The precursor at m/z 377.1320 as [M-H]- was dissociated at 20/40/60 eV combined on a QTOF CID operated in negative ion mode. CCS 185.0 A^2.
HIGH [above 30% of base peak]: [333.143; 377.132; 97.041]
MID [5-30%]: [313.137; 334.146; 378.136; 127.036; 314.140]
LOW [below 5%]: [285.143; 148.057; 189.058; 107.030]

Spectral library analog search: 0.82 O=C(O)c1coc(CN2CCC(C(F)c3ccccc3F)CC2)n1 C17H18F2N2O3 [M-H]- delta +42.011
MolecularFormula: C19H20F2N2O4
Which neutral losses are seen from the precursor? CO2 (carbon dioxide) to 333.143
Deduced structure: O=C(O)c1coc(CN2C3CCC2CC(O)(Cc2ccc(F)cc2F)C3)n1
